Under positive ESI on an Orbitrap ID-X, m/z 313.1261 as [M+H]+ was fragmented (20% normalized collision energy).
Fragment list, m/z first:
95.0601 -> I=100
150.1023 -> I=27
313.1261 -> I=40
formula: C14H15F3N4O
smiles: FC(F)(F)c1cc(OC2CN(Cc3cncn3C)C2)ccn1
